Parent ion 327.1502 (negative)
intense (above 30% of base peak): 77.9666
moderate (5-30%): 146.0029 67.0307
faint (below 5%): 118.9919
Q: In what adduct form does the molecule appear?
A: [M-H]-
Q: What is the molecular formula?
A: C14H24N4O3S
Q: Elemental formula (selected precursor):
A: C14H23N4O3S-
Q: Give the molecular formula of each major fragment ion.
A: 146.0029 C3H4N3O2S-; 77.9666 NO2S-; 67.0307 C3H3N2-
Q: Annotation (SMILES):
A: CN(C(=O)CCn1cc(S(N)(=O)=O)cn1)C1CCCCCC1
Q: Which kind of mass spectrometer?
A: Bruker timsTOF Pro 2
Q: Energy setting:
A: 60 eV
Q: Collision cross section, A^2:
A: 176.1
